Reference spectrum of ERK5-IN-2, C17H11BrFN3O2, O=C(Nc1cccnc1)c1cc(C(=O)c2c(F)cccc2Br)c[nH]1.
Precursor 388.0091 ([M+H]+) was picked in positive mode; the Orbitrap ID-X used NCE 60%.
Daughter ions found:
dominant [>30%]: 95.060 [C5H7N2+]
intermediate [5-30%]: 121.039 [C6H5N2O+] / 200.935 [C7H3BrFO+]
minor [<5%]: 68.049 [C4H6N+]
